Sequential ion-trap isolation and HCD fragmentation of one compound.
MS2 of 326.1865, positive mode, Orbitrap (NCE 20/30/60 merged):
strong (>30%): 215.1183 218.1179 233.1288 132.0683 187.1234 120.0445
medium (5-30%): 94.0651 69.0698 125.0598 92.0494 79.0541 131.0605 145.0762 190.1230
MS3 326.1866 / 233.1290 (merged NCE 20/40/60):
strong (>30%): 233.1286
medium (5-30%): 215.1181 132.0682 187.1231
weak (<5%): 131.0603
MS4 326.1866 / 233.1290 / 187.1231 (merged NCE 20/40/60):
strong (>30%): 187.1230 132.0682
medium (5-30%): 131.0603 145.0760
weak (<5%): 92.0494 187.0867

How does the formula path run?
C19H24N3O2+, minus C6H7N gives C13H17N2O2+, minus CH2O2 gives C12H15N2+
ADDUCT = [M+H]+
FORMULA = C19H23N3O2
CLASS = Anilides
SMILES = Nc1ccccc1NC(=O)CCCCCC(=O)Nc1ccccc1
